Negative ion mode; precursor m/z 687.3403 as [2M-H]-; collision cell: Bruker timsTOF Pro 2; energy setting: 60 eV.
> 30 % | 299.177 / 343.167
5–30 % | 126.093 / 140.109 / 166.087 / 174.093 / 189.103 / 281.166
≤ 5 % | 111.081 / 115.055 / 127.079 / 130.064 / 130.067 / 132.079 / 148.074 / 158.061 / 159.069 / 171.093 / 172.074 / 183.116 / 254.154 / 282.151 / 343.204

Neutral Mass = 344.1736
Formula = C19H24N2O4
Fragments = 343.167 C19H23N2O4-, 299.177 C18H23N2O2-, 166.087 C9H12NO2-
Smiles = O=C(O)c1cccc2c1CCN(C(=O)CN1CCCCCCC1=O)C2
